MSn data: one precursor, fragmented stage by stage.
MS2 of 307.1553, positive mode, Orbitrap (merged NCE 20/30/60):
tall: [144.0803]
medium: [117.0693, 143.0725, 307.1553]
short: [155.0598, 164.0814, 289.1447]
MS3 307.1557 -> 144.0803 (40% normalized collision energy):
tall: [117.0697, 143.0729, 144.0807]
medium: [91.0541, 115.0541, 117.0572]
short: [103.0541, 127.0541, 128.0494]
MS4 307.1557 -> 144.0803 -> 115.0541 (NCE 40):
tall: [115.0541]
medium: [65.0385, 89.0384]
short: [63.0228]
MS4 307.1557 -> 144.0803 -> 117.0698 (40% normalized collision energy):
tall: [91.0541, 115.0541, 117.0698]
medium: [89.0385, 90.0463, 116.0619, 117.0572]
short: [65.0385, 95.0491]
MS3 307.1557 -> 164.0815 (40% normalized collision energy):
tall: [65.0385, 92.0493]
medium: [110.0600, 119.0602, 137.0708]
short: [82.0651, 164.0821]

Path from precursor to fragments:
C18H19N4O+ -(C8H9N3O)-> C10H10N+ -(CH3N)-> C9H7+
C18H19N4O+ -(C8H9N3O)-> C10H10N+ -(CHN)-> C9H9+
C18H19N4O+ -(C10H9N)-> C8H10N3O+
How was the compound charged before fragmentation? [M+H]+. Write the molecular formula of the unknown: C18H18N4O. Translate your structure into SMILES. O=C(NCCc1c[nH]c2ccccc12)c1cc(C2CC2)ncn1.
